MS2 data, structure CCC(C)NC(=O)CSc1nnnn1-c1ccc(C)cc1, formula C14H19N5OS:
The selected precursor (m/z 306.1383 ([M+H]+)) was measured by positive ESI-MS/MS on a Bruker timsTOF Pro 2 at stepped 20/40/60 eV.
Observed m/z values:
mz 76.0218 intens 119,
mz 90.0010 intens 442,
mz 91.0543 intens 94,
mz 106.0655 intens 61,
mz 114.0919 intens 72,
mz 118.0689 intens 636,
mz 131.0611 intens 91,
mz 133.0765 intens 484,
mz 146.0641 intens 1000,
mz 163.0334 intens 170,
mz 164.0404 intens 125,
mz 177.0488 intens 272,
mz 179.0650 intens 69,
mz 205.0432 intens 219,
mz 207.0542 intens 65,
mz 306.1385 intens 66
